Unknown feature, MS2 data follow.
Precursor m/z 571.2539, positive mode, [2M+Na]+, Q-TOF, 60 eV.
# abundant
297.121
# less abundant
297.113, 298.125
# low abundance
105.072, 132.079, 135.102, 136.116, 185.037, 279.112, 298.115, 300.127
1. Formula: C15H18N2O3
2. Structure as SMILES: C1CC(=O)N(CC(=O)Nc2ccc(C(C)C)cc2)C1=O
3. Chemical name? 2-(2,5-dioxopyrrolidin-1-yl)-N-[4-(propan-2-yl)phenyl]acetamide
